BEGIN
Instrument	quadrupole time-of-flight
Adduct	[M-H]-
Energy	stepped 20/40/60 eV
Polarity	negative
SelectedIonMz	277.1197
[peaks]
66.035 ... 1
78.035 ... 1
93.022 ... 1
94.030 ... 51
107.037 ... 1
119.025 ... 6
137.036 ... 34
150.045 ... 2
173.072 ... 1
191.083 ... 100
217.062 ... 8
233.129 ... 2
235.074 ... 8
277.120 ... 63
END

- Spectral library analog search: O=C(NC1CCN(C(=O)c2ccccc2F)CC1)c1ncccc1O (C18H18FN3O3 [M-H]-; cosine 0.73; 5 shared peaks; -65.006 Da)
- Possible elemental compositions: C14H18N2O4 (+1.1 ppm), C9H19ClN6O2 (+4.2 ppm), C17H17F3 (-4.5 ppm), C8H19N6O3P (+4.9 ppm), C9H18F4N2O3 (+5.8 ppm); 19 CHNOPSFCl formulas within 10 ppm
- Top-ranked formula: C14H18N2O4
- Any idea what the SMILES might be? CC(C)Oc1cccnc1C(=O)N1CCC(C(=O)O)C1
